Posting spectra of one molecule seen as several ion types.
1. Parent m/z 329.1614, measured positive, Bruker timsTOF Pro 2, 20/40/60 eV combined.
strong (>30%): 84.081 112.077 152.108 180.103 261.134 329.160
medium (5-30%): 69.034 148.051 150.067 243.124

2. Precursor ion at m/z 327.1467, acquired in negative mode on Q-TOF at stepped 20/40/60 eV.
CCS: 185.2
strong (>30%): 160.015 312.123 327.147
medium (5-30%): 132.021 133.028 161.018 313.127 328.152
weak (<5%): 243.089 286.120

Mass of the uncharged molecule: 328.1541 from 329.1614 as [M+H]+; 328.1540 from 327.1467 as [M-H]-.
{"formula": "C17H20N4O3", "fragments": "from the [M-H]- precursor, 312.123 C16H16N4O3-, 243.089 C12H11N4O2-, 160.015 C7H2N3O2-, 133.028 C8H5O2-, 132.021 C6H2N3O-", "smiles": "Cc1noc2ncc(NC(=O)C3CCCN(C(=O)C4CC4)C3)cc12"}
